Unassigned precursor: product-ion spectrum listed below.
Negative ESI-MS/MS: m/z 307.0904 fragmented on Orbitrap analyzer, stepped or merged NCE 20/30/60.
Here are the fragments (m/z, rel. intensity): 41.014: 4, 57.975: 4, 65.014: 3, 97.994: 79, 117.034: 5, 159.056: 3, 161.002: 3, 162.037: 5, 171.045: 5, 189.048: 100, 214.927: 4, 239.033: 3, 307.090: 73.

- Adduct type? [M-H]-
- Uncharged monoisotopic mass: 308.0983
- Proposed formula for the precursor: C18H15N2OS-
- For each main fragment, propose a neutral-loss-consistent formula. 189.048 C10H9N2S-, 117.034 C8H5O-, 97.994 C3H2N2S-
- What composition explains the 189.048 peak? C10H9N2S-
- Name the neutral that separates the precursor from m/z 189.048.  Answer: C8H6O
- Which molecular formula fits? C18H16N2OS
- Sum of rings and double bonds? 12
- Key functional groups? amide, benzene ring, thiazole
- Write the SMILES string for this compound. O=C(Cc1ccccc1)Nc1ncc(Cc2ccccc2)s1
